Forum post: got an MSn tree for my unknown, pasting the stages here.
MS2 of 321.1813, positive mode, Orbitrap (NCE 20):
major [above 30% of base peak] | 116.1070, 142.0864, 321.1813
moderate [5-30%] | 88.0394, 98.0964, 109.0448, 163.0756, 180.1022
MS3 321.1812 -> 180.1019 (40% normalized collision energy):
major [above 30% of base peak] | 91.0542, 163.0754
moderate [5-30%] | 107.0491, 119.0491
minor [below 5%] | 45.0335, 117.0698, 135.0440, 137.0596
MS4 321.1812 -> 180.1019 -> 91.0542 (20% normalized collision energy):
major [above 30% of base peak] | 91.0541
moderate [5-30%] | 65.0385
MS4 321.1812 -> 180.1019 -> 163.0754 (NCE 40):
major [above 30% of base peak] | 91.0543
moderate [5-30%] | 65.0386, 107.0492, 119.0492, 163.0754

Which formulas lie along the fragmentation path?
C17H25N2O4+ -(C7H11NO2)-> C10H14NO2+ -(C3H7NO2)-> C7H7+
C17H25N2O4+ -(C7H11NO2)-> C10H14NO2+ -(H3N)-> C10H11O2+
Adduct: [M+H]+
Formula: C17H24N2O4
Smiles: C1C(CO)CCCN1C(=O)NCCc1ccc2c(c1)OCCO2
